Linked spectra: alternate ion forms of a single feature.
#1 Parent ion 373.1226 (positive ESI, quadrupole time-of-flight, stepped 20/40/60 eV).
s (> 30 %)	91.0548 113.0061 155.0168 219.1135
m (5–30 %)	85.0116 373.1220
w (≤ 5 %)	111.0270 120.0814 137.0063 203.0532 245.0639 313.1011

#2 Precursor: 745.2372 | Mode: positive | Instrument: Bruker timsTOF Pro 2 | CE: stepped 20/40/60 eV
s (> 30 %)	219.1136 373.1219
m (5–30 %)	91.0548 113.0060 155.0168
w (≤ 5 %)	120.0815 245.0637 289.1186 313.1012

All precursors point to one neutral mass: 372.1153 from 373.1226 as [M+H]+, 372.1150 from 745.2372 as [2M+H]+.
{"formula": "C19H20N2O4S", "fragments": "from the [2M+H]+ precursor, 373.1219 C19H21N2O4S+; 219.1136 C12H15N2O2+; 155.0168 C7H7O2S+; 120.0815 C8H10N+; 91.0548 C7H7+", "smiles": "O=C(O)CC(NC(=O)C1CC(=O)N(Cc2ccccc2)C1)c1cccs1"}
